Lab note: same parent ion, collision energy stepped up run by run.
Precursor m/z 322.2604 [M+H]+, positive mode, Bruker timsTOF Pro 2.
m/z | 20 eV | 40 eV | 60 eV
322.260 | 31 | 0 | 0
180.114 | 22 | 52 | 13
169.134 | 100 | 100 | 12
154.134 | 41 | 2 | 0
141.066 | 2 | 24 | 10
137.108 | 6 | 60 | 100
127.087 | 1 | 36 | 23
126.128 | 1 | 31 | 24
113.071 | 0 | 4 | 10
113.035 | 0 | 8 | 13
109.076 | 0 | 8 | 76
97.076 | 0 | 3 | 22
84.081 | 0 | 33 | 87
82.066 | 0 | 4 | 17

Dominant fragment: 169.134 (C9H17N2O+) at low energy, 137.108 (C8H13N2+) at high energy.
Q: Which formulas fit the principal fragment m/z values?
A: 180.114 C9H14N3O+, 169.134 C9H17N2O+, 154.134 C8H16N3+, 137.108 C8H13N2+, 127.087 C6H11N2O+, 126.128 C8H16N+, 109.076 C6H9N2+, 97.076 C5H9N2+
Q: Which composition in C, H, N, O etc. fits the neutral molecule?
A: C17H31N5O
Q: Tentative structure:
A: Cc1cc(C)n(CCCNC(=O)NC2CCN(C(C)C)CC2)n1
